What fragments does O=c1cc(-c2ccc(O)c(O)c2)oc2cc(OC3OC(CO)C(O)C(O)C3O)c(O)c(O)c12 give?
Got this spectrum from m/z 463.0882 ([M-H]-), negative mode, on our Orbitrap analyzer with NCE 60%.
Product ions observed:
#mz | Abund
65.003 | 0.034
133.029 | 0.023
134.037 | 0.020
136.988 | 0.150
149.995 | 0.022
165.990 | 0.032
200.048 | 0.032
201.019 | 0.039
201.055 | 0.020
214.026 | 0.021
216.043 | 0.055
227.035 | 0.035
228.042 | 0.056
243.029 | 0.025
255.030 | 0.037
272.032 | 0.030
283.025 | 0.038
299.020 | 0.037
300.027 | 1.000
301.035 | 0.793
